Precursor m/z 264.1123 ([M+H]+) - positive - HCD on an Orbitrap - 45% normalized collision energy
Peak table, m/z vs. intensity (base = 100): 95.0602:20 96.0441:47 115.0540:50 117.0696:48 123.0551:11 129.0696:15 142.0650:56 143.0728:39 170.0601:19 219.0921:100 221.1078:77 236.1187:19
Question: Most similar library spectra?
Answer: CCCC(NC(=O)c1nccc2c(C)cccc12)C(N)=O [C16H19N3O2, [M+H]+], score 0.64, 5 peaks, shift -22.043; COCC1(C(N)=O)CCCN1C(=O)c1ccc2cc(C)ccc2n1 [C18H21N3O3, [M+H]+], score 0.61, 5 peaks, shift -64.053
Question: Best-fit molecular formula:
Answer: C16H13N3O
Question: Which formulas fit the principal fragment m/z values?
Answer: 236.1187 C15H14N3+; 170.0601 C11H8NO+
Question: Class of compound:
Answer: Pyrazolylpyridines
Question: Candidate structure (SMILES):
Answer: c12ccccc1-c1c([nH]n(-c3ccccn3)c1=O)CC2
Question: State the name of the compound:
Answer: DMT1 blocker 2
